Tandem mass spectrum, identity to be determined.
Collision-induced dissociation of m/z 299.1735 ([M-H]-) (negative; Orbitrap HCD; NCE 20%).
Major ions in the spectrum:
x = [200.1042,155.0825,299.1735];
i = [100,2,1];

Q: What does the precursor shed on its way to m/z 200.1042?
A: C5H9NO
Q: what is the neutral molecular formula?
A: C13H24N4O4
Q: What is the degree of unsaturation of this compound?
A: 4
Q: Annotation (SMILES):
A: CCCCNC(=O)NC(=O)CN1CCCC(O)(C(N)=O)C1
